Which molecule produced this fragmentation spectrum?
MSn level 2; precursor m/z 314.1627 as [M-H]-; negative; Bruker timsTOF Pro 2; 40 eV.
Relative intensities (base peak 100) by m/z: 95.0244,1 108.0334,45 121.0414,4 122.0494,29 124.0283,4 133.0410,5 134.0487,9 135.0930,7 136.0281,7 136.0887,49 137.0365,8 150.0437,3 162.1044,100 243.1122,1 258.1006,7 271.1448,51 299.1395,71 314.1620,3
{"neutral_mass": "315.1695", "precursor_ion": "C16H20N5O2-", "fragments": "299.1395 C15H17N5O2-; 162.1044 C9H12N3-; 137.0365 C6H5N2O2-; 136.0887 C7H10N3-; 135.0930 C8H11N2-", "formula": "C16H21N5O2", "groups": "methoxy, aniline nitrogen, pyrrolidine, pyrimidine", "smiles": "COc1cnc(C2CCCN2c2ccnc(C(C)C)n2)[nH]c1=O"}
